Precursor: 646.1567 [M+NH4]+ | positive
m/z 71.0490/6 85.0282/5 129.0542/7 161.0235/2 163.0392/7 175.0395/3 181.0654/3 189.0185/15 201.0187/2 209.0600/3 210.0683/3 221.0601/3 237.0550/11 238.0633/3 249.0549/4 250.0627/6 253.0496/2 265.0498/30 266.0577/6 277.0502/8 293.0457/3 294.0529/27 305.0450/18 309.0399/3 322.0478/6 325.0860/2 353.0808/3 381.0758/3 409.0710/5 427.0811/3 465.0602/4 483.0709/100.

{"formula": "C33H24O13", "fragments": "483.0709 C27H15O9+; 305.0450 C18H9O5+; 277.0502 C17H9O4+; 189.0185 C10H5O4+; 163.0392 C9H7O3+; 129.0542 C6H9O3+; 85.0282 C4H5O2+; 71.0490 C4H7O+", "class": "Coumarin glycosides", "smiles": "CC1OC(Oc2ccc3ccc(=O)oc3c2-c2c(O)ccc3cc(Oc4ccc5ccc(=O)oc5c4)c(=O)oc23)C(O)C(O)C1O", "name": "Edgeworoside A", "main_family": "Thymelaeaceae", "instrument": "Orbitrap ID-X", "collision_energy": "NCE 15/20/60 merged"}
